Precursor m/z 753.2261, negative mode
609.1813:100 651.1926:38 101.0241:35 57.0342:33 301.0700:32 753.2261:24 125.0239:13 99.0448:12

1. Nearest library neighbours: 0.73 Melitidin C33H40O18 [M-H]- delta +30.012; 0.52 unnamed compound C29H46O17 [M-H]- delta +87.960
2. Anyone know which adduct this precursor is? [M-H]-
3. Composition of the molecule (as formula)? C34H42O19
4. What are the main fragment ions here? 651.1926 C30H35O16-, 609.1813 C28H33O15-, 101.0241 C4H5O3-
5. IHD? 14
6. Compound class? Flavonoid glycosides
7. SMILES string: COc1cc(C2CC(=O)c3c(O)cc(OC4OC(COC(=O)CC(C)(O)CC(=O)O)C(O)C(O)C4OC4OC(C)C(O)C(O)C4O)cc3O2)ccc1O
8. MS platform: Orbitrap ID-X
9. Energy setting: 20% (normalized)
